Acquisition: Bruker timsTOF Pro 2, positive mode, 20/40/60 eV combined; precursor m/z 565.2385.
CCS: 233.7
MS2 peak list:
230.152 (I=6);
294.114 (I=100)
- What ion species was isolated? [2M+Na]+
- Mass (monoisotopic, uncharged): 271.1242
- Calculated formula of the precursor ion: C26H42N2NaO6S2+
- Give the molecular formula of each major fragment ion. 294.114 C13H21NNaO3S+; 230.152 C13H21NNaO+
- Any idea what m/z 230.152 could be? C13H21NNaO+
- Deduce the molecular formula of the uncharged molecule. C13H21NO3S
- how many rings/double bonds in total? 4
- functional_groups: amide, sulfone
- Structure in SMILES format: C1CC2CC1CC2CC(=O)N(C)C1CS(=O)(=O)C1
